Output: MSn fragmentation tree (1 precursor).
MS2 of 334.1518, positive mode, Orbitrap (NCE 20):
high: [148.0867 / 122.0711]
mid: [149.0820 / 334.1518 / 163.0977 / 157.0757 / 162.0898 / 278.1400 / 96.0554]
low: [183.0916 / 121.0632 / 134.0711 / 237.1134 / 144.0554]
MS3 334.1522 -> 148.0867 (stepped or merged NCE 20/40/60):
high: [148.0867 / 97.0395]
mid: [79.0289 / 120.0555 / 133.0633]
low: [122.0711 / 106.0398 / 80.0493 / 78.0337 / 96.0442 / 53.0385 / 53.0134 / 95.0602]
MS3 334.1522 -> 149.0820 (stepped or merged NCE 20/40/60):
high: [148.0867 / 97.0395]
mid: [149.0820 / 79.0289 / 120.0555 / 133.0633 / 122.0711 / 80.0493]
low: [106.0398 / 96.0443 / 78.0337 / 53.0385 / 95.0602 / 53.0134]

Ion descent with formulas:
C16H16N9+ -(C8H6N6)-> C8H10N3+
C16H16N9+ -(C9H7N5)-> C7H9N4+
adduct: [M+H]+
formula: C16H15N9
smiles: n1cccnc1N1CCN(c2nn3nnnc3c3ccccc23)CC1
name: 2-(4-{[1,2,3,4]TETRAZOLO[5,1-A]PHTHALAZIN-6-YL}PIPERAZIN-1-YL)PYRIMIDINE
